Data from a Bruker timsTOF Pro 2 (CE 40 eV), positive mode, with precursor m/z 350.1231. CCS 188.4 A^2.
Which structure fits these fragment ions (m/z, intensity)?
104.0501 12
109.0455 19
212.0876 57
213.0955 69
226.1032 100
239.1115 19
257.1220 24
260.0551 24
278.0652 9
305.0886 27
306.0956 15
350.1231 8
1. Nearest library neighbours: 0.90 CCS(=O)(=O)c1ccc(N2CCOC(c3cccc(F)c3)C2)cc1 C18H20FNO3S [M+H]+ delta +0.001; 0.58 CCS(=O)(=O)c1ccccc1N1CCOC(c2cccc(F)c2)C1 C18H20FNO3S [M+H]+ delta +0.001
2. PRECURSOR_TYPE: [M+H]+
3. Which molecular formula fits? C18H20FNO3S
4. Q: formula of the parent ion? C18H21FNO3S+
5. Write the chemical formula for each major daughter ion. 305.0886 C16H16FNO2S+, 226.1032 C15H13FN+, 212.0876 C14H11FN+
6. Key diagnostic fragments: 109.0455 = fluorobenzyl
7. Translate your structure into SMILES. CCS(=O)(=O)c1ccc(N2CCOC(c3ccccc3F)C2)cc1
